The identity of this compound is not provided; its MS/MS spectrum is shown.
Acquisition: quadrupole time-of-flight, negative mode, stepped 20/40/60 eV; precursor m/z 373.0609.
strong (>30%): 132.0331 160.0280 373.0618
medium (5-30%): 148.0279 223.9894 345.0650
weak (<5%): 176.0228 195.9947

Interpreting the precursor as [M-H]- gives M = 373.0609 + 1.0073, i.e. 374.0682 Da.
Entry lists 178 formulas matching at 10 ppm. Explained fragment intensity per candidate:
C18H11N6O2P +0.2 ppm, 100%
C19H11ClN6O -0.3 ppm, 100%
C16H14N4O5S -0.8 ppm, 100%
C17H20Cl2O5 -1.6 ppm, 100%
Tie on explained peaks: C16H14N4O5S vs C17H20Cl2O5. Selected C16H14N4O5S at -0.8 ppm, RDBE 12.
Fragment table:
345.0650 C15H13N4O4S-, loss of carbon monoxide (CO)
132.0331 C7H4N2O-, loss of C9H9N2O4S
Product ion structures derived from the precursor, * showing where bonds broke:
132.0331 *NC(=O)c1ccc(N*)cc1
Record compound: 4-(2,3-dioxo-1,2,3,4-tetrahydroquinoxaline-6-sulfonamido)-N-methylbenzamide [C16H14N4O5S] CNC(=O)c1ccc(NS(=O)(=O)c2ccc3[nH]c(=O)c(=O)[nH]c3c2)cc1
